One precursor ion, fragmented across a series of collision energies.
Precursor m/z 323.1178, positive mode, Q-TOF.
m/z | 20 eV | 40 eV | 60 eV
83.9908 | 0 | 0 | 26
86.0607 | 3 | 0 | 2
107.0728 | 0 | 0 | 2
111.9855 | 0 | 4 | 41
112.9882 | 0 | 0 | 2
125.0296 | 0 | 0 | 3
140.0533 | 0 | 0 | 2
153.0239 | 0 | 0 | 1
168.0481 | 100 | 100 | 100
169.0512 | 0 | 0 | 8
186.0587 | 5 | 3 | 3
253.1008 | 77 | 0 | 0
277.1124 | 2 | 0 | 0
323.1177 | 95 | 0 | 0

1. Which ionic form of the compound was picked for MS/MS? [M+H]+
2. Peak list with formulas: 253.1008 C12H17N2O2S+; 168.0481 C8H10NOS+; 111.9855 C4H2NOS+; 83.9908 C3H2NS+
3. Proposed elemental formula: C14H18N4O3S
4. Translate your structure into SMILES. CC(C)(C)c1nc(C(=O)N2CCOCC2c2ncon2)cs1
